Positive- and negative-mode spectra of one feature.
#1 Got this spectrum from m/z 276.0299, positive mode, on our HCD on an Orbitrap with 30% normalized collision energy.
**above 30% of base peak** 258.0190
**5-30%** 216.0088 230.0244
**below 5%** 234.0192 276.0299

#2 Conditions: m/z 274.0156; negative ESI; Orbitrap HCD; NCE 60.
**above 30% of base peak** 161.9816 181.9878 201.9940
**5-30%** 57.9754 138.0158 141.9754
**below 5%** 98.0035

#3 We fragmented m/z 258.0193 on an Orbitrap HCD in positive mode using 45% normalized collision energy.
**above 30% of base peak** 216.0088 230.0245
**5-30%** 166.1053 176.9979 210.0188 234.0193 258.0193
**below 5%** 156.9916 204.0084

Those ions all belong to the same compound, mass 275.0226 from 276.0299 as [M+H]+; 275.0229 from 274.0156 as [M-H]-; 275.0226 from 258.0193 as [M+H-H2O]+.
Q: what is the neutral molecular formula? C11H8F3NO2S. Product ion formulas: from the [M-H]- precursor, 201.9940 C8H3F3NS-; 181.9878 C8H2F2NS-; 161.9816 C8HFNS-. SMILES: O=C(O)CCc1nc2cc(C(F)(F)F)ccc2s1.
